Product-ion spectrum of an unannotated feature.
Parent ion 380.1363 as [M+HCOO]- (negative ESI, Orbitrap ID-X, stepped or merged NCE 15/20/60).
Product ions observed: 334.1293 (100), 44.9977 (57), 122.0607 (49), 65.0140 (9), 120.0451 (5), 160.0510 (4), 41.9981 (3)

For [M+HCOO]- the neutral molecule weighs 380.1363 - 44.9982 = 335.1381.
Formula: C18H17N5O2, -0.4 ppm, RDBE 13 (one of 24 candidates at 5 ppm).
Proposed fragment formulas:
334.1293 C18H16N5O2-, loss of formic acid from the adduct (CH2O2)
122.0607 C7H8NO-, loss of C12H10N4O3
120.0451 C7H6NO-, loss of C12H12N4O3
Substructure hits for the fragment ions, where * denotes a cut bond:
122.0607 *Nc1cc(O)ccc1C
120.0451 *c1cccc(C(N)=O)c1
It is Lck inhibitor 2, C18H17N5O2; SMILES string c1(Nc2cc(O)ccc2C)ccnc(Nc2cccc(C(N)=O)c2)n1.
